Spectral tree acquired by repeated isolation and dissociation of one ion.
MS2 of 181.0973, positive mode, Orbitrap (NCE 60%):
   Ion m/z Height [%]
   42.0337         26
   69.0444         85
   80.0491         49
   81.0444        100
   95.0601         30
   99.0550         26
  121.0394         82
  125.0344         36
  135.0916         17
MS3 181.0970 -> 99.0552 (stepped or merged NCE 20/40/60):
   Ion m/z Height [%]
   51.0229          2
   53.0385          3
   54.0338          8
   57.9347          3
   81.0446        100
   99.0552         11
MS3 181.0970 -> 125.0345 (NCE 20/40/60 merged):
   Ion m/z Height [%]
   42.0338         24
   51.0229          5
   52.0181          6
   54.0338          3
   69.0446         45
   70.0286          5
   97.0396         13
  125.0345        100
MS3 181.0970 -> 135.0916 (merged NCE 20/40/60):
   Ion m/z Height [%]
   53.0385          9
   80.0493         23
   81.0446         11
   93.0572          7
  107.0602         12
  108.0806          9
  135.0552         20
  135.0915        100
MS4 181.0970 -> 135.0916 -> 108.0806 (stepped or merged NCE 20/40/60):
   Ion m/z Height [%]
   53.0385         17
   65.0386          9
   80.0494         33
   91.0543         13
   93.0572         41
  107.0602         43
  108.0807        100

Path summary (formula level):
C9H13N2O2+ -(C5H6O)-> C4H7N2O+
C9H13N2O2+ -(C4H8)-> C5H5N2O2+
C9H13N2O2+ -(CH2O2)-> C8H11N2+ -(CHN)-> C7H10N+
{"adduct": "[M+H]+", "formula": "C9H12N2O2", "smiles": "CC1CCn2ncc(C(=O)O)c2C1"}
